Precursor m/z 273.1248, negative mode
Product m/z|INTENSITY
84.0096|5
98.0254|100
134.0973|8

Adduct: [M-H]-
Neutral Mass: 274.1317
Candidate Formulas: C15H18N2O3 (+1.2 ppm), C12H22ClF3O (+3.5 ppm), C14H23ClO3 (-5.5 ppm); 18 CHNOPSFCl formulas within 10 ppm
Formula: C15H18N2O3
Fragments: 134.0973 C9H12N-; 98.0254 C4H4NO2-; 84.0096 C3H2NO2-
Smiles: CC(C)c1ccc(NC(=O)CN2C(=O)CCC2=O)cc1
Instrument: Bruker timsTOF Pro 2
Collision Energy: 60 eV
Ccs: 171.7
